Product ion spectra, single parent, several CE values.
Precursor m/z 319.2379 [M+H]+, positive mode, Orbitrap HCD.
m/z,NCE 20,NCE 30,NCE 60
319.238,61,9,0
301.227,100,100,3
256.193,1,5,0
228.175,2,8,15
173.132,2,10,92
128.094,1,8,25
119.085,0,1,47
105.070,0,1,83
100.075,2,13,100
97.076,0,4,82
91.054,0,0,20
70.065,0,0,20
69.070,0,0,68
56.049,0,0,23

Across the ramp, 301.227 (C19H29N2O+) is the base peak at the low end and 100.075 (C5H10NO+) at the high end.
1. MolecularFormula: C19H30N2O2
2. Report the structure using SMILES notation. OCCN1CCN(CC(O)c2ccc(C3CCCC3)cc2)CC1
